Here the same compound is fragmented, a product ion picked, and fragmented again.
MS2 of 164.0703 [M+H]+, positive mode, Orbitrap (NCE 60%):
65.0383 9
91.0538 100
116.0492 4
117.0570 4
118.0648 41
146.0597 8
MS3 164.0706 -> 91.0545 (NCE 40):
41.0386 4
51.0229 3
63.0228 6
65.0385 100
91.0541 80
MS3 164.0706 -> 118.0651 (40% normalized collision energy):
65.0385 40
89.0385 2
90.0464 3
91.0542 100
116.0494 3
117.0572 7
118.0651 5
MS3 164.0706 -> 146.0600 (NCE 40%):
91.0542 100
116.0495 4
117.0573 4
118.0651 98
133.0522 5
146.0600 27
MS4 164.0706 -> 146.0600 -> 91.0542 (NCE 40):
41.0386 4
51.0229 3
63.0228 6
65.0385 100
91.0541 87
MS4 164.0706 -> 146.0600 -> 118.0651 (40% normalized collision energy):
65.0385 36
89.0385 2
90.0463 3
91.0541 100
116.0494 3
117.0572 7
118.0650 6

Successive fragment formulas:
C9H10NO2+ -(C2H3NO2)-> C7H7+
C9H10NO2+ -(CH2O2)-> C8H8N+
C9H10NO2+ -(H2O)-> C9H8NO+ -(C2HNO)-> C7H7+
C9H10NO2+ -(H2O)-> C9H8NO+ -(CO)-> C8H8N+
Formula	C9H9NO2
Smiles	O=C(O)c1cccc2c1NCC2
